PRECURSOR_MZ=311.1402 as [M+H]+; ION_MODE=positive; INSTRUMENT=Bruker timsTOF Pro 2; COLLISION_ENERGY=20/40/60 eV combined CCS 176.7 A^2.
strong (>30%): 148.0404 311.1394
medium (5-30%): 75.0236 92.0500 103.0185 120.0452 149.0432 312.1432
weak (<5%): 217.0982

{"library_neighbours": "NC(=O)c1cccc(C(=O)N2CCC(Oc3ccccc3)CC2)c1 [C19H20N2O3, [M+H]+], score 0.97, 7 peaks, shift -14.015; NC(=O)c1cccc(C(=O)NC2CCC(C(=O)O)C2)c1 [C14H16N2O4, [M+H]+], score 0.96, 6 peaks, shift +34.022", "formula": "C18H18N2O3", "fragments": "217.0982 C12H13N2O2+; 148.0404 C8H6NO2+; 120.0452 C7H6NO+; 103.0185 C7H3O+; 92.0500 C6H6N+; 75.0236 C6H3+", "groups": "amide; benzene ring; pyrrolidine", "smiles": "NC(=O)c1cccc(C(=O)N2CCC(Oc3ccccc3)C2)c1"}
